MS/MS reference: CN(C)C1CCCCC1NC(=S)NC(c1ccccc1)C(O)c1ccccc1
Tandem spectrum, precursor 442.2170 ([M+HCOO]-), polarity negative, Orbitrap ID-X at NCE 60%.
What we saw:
30-100%:
44.9976; 91.0547 [C7H7-]; 194.0966
5-30%:
45.9752; 130.0527; 131.0608; 290.1688 [C16H24N3S-]
